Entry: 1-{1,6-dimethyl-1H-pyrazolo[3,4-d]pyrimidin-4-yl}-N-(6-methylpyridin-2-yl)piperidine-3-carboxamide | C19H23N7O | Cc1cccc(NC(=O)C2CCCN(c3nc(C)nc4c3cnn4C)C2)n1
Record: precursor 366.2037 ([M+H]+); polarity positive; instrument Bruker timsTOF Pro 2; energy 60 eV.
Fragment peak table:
[65.0398,9] "C5H5+"
[92.0502,68] "C6H6N+"
[94.0524,6] "C5H6N2+"
[94.0650,19] "C6H8N+"
[109.0762,49] "C6H9N2+"
[120.0544,9]
[121.0852,9]
[124.0504,24]
[130.0528,6] "C8H6N2+"
[135.0556,8] "C7H7N2O+"
[146.0817,6]
[147.0668,100] "C7H7N4+"
[148.0492,10]
[165.0772,97]
[175.0880,18] "C10H11N2O+"
[176.0942,15] "C8H10N5+"
[188.0927,22] "C9H10N5+"
[202.1109,12] "C10H12N5+"
[225.1035,10]
[230.1441,7]
CCS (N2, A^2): 191.6
